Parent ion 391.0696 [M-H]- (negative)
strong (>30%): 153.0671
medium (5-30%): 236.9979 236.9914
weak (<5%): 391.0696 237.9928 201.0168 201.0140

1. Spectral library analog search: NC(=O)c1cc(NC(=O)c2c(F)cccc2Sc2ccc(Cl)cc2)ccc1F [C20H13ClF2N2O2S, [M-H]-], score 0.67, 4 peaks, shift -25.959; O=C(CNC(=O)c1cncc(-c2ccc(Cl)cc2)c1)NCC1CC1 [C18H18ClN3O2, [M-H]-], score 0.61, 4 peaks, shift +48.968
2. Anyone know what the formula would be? C19H18ClFN2O2S
3. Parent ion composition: C19H17ClFN2O2S-
4. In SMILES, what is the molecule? CC1CCNC(=O)C1NC(=O)c1c(F)cccc1Sc1ccc(Cl)cc1
5. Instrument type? Bruker timsTOF Pro 2
6. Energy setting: 20 eV
7. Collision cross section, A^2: 190.0
